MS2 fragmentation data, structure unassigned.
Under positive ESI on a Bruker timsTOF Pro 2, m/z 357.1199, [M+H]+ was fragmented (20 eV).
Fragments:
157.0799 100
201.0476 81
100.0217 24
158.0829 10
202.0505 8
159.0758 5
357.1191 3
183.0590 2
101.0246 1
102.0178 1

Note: [M+H]+ assumed; M = 357.1199 - 1.0073 = 356.1126 Da.
Formula: C15H18F2N4O2S, +2.2 ppm, RDBE 8 (one of 102 candidates at 10 ppm).
Top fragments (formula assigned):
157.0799 C7H13N2S+, loss of C8H6F2N2O2
100.0217 C4H6NS+, loss of C11H13F2N3O2
Final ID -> CCN(CCc1nccs1)C(=O)Nc1cccc(OCC(F)F)n1 | C15H18F2N4O2S
